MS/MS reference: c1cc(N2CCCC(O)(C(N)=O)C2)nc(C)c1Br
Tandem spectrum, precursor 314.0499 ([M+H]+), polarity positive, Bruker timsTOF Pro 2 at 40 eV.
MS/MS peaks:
145.076 56 "C9H9N2+"
146.084 28 "C9H10N2+"
169.960 73 "C6H5BrN+"
172.100 23 "C11H12N2+"
185.979 24 "C6H7BrN2+"
198.987 1000 "C7H8BrN2+"
210.987 23 "C8H8BrN2+"
213.003 85 "C8H10BrN2+"
225.002 254 "C9H10BrN2+"
239.018 20 "C10H12BrN2+"
240.998 71 "C9H10BrN2O+"
251.018 166 "C11H12BrN2+"
253.033 192 "C11H14BrN2+"
269.029 630 "C11H14BrN2O+"
279.013 120 "C12H12BrN2O+"
314.051 23 "C12H17BrN3O2+"
Collision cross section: 158.4
